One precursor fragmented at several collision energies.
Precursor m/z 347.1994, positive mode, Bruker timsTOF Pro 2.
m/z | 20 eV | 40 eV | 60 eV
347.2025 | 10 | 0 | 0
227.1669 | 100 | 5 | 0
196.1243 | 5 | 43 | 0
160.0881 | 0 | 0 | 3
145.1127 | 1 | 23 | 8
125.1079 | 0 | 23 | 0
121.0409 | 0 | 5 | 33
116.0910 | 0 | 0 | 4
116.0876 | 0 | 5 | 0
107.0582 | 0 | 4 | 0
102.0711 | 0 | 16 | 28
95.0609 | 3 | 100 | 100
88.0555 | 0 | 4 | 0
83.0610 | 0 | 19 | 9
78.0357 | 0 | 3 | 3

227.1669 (C11H20FN4+) rules the low-energy spectrum, and 95.0609 (C5H7N2+) rules the high-energy one.
1. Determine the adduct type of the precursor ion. [M+H]+
2. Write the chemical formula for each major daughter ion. 227.1669 C11H20FN4+; 196.1243 C10H15FN3+; 145.1127 C7H14FN2+; 125.1079 C7H13N2+; 121.0409 C6H5N2O+; 102.0711 C5H9FN+; 95.0609 C5H7N2+; 83.0610 C4H7N2+
3. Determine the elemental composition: C17H23FN6O
4. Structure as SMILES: CN(CC1CC(F)CN1Cc1nccn1C)C(=O)Nc1cccnc1
